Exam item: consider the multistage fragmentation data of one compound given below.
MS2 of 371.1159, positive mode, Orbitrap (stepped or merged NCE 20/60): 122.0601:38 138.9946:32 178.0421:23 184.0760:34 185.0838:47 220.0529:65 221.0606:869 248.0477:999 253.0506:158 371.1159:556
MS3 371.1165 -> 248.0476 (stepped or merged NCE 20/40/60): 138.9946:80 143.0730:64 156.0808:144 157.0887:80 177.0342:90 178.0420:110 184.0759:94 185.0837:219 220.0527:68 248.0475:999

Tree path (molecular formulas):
C20H20ClN2O3+ -(C7H9NO)-> C13H11ClNO2+
1. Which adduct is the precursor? [M+H]+
2. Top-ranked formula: C20H19ClN2O3
3. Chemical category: Anilides
4. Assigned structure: COc1ccc(NC(=O)c2ccc(NC3=C(C)C(=O)CC3)c(Cl)c2)cc1
